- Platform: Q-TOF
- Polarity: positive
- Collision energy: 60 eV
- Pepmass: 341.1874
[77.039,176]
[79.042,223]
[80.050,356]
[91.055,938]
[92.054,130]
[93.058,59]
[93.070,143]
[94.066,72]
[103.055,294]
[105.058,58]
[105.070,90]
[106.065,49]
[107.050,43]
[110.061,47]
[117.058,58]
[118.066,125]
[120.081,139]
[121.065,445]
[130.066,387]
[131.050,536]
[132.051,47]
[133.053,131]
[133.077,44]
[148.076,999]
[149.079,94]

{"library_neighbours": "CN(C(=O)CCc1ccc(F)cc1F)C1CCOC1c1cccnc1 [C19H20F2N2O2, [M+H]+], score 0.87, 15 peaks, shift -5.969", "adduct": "[M+H]+", "candidate_formulas": "C14H26F2N2O5 (-2.5 ppm), C20H24N2O3 (+4.2 ppm), C15H22F2N6O (-6.4 ppm), C14H25N6O2P (+7.2 ppm); 40 CHNOPSFCl formulas within 10 ppm", "formula": "C20H24N2O3", "fragments": "148.076 C9H10NO+, 131.050 C9H7O+, 130.066 C9H8N+, 121.065 C8H9O+, 91.055 C7H7+", "smiles": "COc1ccccc1CCC(=O)N(C)C1CCOC1c1cccnc1"}
